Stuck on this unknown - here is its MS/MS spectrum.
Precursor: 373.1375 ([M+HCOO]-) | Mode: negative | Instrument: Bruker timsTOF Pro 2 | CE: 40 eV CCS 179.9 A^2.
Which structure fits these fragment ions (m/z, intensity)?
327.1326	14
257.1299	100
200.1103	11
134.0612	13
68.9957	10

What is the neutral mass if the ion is [M+HCOO]-? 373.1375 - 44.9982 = 328.1393 Da.
Accurate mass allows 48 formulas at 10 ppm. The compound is C16H19F3N2O2 (-1.7 ppm, 7 rings plus double bonds).
Formulas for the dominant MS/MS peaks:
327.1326 C16H18F3N2O2-, loss of formic acid from the adduct (CH2O2)
257.1299 C15H17N2O2-, loss of C2H3F3O2
134.0612 C8H8NO-, loss of C9H12F3NO3
68.9957 CF3-, loss of C16H20N2O4
Fragment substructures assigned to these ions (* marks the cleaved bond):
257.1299 *C1(NC(=O)c2cccc(C(=O)NC)c2)CCCCC1
134.0612 *c1cccc(C(=O)NC)c1
68.9957 *C(F)(F)F
Our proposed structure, N(C)C(=O)c1cccc(C(=O)NC2(C(F)(F)F)CCCCC2)c1, matches the formula C16H19F3N2O2.
